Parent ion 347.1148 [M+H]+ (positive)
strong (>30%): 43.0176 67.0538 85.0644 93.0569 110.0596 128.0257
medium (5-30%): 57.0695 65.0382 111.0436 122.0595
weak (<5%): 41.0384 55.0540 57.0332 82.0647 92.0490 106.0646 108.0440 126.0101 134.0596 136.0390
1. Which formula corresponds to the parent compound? C18H19ClN2O3
2. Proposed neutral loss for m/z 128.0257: C12H13NO3
3. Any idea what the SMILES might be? O=C(Nc1ccc(Cl)cc1)Nc1cccc(OCC2CCCO2)c1
4. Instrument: Orbitrap ID-X
5. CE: NCE 60
